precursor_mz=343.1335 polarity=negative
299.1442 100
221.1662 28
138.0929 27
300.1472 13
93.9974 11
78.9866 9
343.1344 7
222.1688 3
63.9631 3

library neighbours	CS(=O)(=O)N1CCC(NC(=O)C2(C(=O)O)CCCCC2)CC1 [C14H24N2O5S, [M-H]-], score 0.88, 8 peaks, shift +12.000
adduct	[M-H]-
candidate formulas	C15H24N2O5S (+0.5 ppm), C15H21F5O3 (-0.9 ppm), C8H19ClF2N10O (+2.3 ppm), C11H18ClFN10 (+5.6 ppm), C13H27ClFN2O3P (-7.0 ppm); 70 CHNOPSFCl formulas within 10 ppm
formula	C15H24N2O5S
neutral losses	CO2 (carbon dioxide) to 299.1442
groups	carboxylic acid, amide, sulfonamide, pyrrolidine
smiles	O=S(C)(=O)N1CCC(CNC(=O)C2(C(=O)O)CC3(CCC3)C2)C1
name	2-{[(1-methanesulfonylpyrrolidin-3-yl)methyl]carbamoyl}spiro[3.3]heptane-2-carboxylic acid
instrument	Bruker timsTOF Pro 2
collision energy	stepped 20/40/60 eV
ccs	178.9
